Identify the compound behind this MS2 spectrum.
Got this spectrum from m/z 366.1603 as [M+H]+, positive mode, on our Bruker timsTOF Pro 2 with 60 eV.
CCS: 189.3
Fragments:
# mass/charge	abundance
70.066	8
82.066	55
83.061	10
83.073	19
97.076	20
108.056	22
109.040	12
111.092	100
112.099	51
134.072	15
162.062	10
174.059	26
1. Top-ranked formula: C16H23N5O3S
2. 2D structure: C1(S(=O)(=O)N2CCCN(Cc3cc(-c4cnn(C)c4)no3)CC2)CC1
